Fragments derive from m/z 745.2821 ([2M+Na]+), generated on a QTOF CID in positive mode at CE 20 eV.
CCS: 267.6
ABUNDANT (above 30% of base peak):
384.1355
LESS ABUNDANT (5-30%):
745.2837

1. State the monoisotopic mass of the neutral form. 361.1460
2. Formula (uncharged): C18H23N3O3S
3. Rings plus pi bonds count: 9
